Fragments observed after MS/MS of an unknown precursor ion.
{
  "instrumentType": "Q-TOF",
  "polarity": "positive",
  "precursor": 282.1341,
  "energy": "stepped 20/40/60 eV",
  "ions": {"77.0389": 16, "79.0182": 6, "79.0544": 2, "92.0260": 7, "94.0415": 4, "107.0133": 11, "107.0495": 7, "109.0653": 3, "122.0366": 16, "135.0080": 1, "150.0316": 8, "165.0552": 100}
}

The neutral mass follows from [M+H]+ as 282.1341 - 1.0073 = 281.1268 Da.
My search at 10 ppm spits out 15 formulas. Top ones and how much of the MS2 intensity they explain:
C14H19NO5 +1.8 ppm, 100%
C12H21F2NO2S +2.6 ppm, 65%
C8H20N5O4P +5.5 ppm, 64%
The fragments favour C14H19NO5 (+1.8 ppm; RDBE 6).
Fragment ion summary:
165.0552 C9H9O3+, loss of C5H11NO2
150.0316 C8H6O3+, loss of C6H14NO2
122.0366 C7H6O2+, loss of C7H14NO3
107.0495 C7H7O+, loss of C7H13NO4
77.0389 C6H5+, loss of C8H15NO5; phenyl
Putative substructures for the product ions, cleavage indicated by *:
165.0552 *C(=O)c1cc(OC)ccc1OC
Our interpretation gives methyl 2-[(2,5-dimethoxyphenyl)formamido]-2-methylpropanoate (C14H19NO5): COC(=O)C(C)(C)NC(=O)c1cc(OC)ccc1OC
